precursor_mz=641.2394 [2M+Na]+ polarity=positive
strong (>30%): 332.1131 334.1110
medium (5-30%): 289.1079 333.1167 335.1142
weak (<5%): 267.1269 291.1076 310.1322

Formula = C15H20ClN3O2
Fragments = 332.1131 C15H20ClN3NaO2+; 289.1079 C14H19ClN2NaO+
Smiles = O=C(N)N(C)CC(=O)N1CCCC1Cc1ccccc1Cl
Instrument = Bruker timsTOF Pro 2
Collision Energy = 20/40/60 eV combined
Ccs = 235.7
